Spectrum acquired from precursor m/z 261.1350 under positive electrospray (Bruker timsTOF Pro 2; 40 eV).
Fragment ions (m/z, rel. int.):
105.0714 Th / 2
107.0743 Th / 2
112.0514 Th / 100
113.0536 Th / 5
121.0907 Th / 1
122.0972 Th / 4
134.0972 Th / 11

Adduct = [M+H]+
Formula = C13H16N4O2
Precursor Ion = C13H17N4O2+
Smiles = Cc1ccc(NC(=O)Cn2ncn(C)c2=O)c(C)c1
